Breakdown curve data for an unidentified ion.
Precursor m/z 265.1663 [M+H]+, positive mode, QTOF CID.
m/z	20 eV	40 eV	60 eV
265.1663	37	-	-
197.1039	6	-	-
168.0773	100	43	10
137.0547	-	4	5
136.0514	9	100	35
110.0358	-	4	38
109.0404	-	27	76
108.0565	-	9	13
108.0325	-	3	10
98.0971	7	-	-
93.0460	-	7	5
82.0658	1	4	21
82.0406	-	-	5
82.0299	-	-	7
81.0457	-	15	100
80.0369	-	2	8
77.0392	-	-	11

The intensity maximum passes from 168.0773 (C7H10N3O2+) at low energy to 81.0457 (C4H5N2+) at high energy.
Provide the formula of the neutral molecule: C13H20N4O2. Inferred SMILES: C1(C)=CCN(C(=O)Nc2cnn(CCOC)c2)CC1. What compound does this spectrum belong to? N-[1-(2-methoxyethyl)-1H-pyrazol-4-yl]-4-methyl-1,2,3,6-tetrahydropyridine-1-carboxamide.
